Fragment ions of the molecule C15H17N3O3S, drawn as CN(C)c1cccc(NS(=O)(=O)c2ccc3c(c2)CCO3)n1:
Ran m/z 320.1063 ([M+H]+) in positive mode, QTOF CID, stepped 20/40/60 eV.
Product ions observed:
      peak       Mass     height annotation
-------------------------------------------
         1    320.107       1000 C15H18N3O3S+
         2    137.096        522
         3    122.072        194    C6H8N3+
         4    108.069        943    C6H8N2+
         5     94.053         89    C5H6N2+
         6     93.045         52    C5H5N2+
         7     91.042         91     C6H5N+
         8     81.058         35
         9     80.050         22     C5H6N+
CCS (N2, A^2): 173.0
